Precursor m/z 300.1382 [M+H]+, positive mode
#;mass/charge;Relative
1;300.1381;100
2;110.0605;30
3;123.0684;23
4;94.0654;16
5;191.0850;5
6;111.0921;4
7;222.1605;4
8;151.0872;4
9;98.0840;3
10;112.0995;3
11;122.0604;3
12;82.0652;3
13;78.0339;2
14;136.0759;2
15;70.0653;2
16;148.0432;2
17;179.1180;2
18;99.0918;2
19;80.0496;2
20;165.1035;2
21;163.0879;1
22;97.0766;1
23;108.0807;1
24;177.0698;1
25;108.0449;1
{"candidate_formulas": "C13H21N3O3S (+1.9 ppm), C12H26ClNO3S (-4.2 ppm), C9H21N3O8 (-6.5 ppm), C15H19F2NO3 (-7.9 ppm); 30 CHNOPSFCl formulas within 10 ppm", "formula": "C13H21N3O3S", "fragments": "222.1605 C12H20N3O+, 191.0850 C7H15N2O2S+, 151.0872 C8H11N2O+, 123.0684 C7H9NO+, 111.0921 C6H11N2+, 110.0605 C6H8NO+, 98.0840 C5H10N2+, 94.0654 C6H8N+", "rdbe": "5", "smiles": "Cn1ccc(CN2CCCN(S(C)(=O)=O)CC2)cc1=O", "instrument": "Bruker timsTOF Pro 2", "collision_energy": "20/40/60 eV combined", "ccs": "160.1"}
